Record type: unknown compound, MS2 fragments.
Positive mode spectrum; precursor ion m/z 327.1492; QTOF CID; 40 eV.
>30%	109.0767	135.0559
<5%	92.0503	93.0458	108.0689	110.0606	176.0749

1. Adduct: [M+H]+
2. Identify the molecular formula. C14H22N4O3S
3. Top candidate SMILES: Cc1cnccc1NC(=O)NCC1CCN(S(C)(=O)=O)CC1
4. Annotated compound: 1-[(1-methanesulfonylpiperidin-4-yl)methyl]-3-(3-methylpyridin-4-yl)urea
